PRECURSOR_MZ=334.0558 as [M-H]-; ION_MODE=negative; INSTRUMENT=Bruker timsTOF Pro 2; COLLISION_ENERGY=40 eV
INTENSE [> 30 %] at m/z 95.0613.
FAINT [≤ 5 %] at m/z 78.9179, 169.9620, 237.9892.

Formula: C15H18BrN3O
Fragments: 95.0613 C5H7N2-
Smiles: Cc1cc(C)n(C(C)CC(=O)Nc2ccc(Br)cc2)n1
